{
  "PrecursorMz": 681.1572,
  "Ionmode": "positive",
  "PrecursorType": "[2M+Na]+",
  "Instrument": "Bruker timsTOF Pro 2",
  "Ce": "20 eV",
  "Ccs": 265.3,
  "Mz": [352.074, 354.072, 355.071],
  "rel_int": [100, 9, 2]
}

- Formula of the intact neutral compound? C16H15N3O3S
